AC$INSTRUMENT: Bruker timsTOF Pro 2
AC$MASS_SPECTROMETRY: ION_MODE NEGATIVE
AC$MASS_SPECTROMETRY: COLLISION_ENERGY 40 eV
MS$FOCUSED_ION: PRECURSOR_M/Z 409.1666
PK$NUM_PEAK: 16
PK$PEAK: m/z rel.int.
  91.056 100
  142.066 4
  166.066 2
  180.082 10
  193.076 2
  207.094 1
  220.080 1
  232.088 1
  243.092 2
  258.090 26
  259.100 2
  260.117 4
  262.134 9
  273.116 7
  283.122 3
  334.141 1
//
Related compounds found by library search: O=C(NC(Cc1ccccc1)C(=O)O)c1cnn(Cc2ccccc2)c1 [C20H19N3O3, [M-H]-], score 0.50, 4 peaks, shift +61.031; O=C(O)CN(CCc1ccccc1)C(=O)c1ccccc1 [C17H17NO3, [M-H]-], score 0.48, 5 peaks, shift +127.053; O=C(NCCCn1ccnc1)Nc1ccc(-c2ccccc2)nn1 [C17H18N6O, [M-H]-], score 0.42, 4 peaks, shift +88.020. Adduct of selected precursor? [M-H]-. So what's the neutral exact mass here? 410.1743. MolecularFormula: C25H22N4O2. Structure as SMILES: Cn1cnc(C=C2CN(Cc3ccccc3)Cc3c2nc2ccccc2c3C(=O)O)c1. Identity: 2-benzyl-4-[(1-methyl-1H-imidazol-4-yl)methylidene]-1H,2H,3H,4H-benzo[b]1,6-naphthyridine-10-carboxylic acid.
